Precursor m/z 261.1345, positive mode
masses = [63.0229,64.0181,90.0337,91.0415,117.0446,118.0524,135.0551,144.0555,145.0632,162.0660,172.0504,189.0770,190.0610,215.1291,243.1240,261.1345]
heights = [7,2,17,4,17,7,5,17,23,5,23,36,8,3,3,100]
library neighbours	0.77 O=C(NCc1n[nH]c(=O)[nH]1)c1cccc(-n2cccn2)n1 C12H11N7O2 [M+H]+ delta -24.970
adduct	[M+H]+
formula	C13H16N4O2
smiles	CCC(CO)NC(=O)c1ccc2c(N)ncnc2c1
instrument	Orbitrap ID-X, MSn scans merged into one pseudo-MS2
collision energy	merged NCE 20/40/45/60
